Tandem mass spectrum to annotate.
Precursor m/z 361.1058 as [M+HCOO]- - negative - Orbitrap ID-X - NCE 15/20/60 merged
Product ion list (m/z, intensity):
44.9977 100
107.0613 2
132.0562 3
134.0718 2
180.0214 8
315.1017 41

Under [M+HCOO]-, neutral M equals 361.1058 - 44.9982 = 316.1076 Da.
Of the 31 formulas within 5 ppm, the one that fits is C16H17ClN4O (-4.7 ppm, RDBE 10).
Annotated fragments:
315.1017 C16H16ClN4O-, loss of formic acid from the adduct (CH2O2)
180.0214 C9H7ClNO-, loss of C8H11N3O2
Structure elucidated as O=C(NC(C)c1cccc(Cl)c1)N1CCc2nccnc2C1; its formula is C16H17ClN4O.
